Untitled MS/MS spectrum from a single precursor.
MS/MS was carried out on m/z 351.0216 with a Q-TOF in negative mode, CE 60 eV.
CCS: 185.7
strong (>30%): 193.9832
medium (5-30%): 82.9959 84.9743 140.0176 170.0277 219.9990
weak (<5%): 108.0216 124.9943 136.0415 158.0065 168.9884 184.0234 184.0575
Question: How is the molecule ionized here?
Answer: [M-H]-
Question: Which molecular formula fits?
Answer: C15H13ClN2O4S
Question: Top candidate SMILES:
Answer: c1cc(-c2nc(C(=O)N3CCOCC3C(=O)O)cs2)ccc1Cl
